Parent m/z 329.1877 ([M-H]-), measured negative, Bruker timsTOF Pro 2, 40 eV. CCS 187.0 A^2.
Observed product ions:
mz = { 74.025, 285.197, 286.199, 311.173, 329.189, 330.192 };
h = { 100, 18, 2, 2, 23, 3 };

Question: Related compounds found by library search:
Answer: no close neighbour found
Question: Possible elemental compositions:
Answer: C16H27FN2O4 (-1.5 ppm), C19H26N2O3 (+1.9 ppm), C17H28F2N2S (+2.6 ppm), C14H26F4N2O2 (+5.9 ppm); 25 CHNOPSFCl formulas within 10 ppm
Question: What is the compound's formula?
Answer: C19H26N2O3
Question: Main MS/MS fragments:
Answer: 285.197 C18H25N2O-; 74.025 C2H4NO2-
Question: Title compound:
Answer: 2-(2-{6,7,8,9-tetrahydrospiro[benzo[7]annulene-5,3'-piperidin]-1'-yl}acetamido)acetic acid
Question: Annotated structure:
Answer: O=C(O)CNC(=O)CN1CCCC2(CCCCc3ccccc32)C1
